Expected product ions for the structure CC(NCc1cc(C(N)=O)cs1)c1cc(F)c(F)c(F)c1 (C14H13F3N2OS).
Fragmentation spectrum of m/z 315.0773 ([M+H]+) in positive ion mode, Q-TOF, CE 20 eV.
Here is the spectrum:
98.013 2
128.014 2
140.017 100 C6H6NOS+
142.016 5
157.044 16
157.047 3
159.044 9
Ion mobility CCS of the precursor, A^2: 173.3
